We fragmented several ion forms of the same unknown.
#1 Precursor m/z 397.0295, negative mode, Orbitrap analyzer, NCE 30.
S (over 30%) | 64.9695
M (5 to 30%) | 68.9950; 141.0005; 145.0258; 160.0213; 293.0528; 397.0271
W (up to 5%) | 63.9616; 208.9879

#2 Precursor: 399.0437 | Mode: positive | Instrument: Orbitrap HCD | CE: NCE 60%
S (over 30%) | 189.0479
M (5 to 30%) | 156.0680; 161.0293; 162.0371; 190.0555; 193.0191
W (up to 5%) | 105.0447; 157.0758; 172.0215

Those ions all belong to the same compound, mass 398.0368 from 397.0295 as [M-H]-; 398.0364 from 399.0437 as [M+H]+.
{"formula": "C17H13F3N2O2S2", "smiles": "O=S(=O)(NCc1ccnc(-c2ccsc2)c1)c1ccccc1C(F)(F)F"}
